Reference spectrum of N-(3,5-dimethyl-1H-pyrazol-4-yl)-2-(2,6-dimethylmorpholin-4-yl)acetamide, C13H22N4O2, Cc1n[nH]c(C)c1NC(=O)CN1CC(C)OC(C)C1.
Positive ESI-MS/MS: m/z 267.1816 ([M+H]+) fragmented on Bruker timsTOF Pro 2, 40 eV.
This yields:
dominant (above 30% of base peak): 128.107
intermediate (5-30%): 70.065 110.097 98.096 112.087 95.060 84.081
minor (below 5%): 86.060 85.088 124.087 95.072 100.112
CCS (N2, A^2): 167.1
